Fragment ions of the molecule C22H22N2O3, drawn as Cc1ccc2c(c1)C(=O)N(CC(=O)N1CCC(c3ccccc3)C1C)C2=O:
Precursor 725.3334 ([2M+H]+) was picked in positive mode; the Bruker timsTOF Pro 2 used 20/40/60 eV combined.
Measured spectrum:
| m/z | rel. int. |
|---|---|
| 67.054 | 4 |
| 121.064 | 6 |
| 145.101 | 14 |
| 162.127 | 5 |
| 174.056 | 10 |
| 202.049 | 5 |
| 363.172 | 100 |
CCS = 260.2
